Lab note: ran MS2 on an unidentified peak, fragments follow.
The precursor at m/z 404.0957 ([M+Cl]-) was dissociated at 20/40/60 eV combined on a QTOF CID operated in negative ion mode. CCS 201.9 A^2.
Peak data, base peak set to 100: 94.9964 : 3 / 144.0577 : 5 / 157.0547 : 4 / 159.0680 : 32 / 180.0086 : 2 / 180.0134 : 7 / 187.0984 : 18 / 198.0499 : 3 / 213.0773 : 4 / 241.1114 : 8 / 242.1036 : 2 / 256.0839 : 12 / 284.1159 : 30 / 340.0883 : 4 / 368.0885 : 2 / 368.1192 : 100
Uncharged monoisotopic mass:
369.1259
Identify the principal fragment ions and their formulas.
368.1192 C18H18N5O2S-; 284.1159 C14H14N5O2-; 256.0839 C12H10N5O2-; 213.0773 C11H9N4O-; 187.0984 C10H11N4-; 180.0134 C8H6NO2S-; 159.0680 C8H7N4-
Give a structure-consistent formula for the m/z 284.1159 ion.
C14H14N5O2-
Neutral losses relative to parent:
ClH (hydrogen chloride) to 368.1192
Proposed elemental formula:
C18H19N5O2S
Q: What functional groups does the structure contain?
amide; pyridine; thiophene
Assigned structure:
c1cc2nnc(C3CCC3)n2cc1NC(=O)C(C)NC(=O)c1cccs1
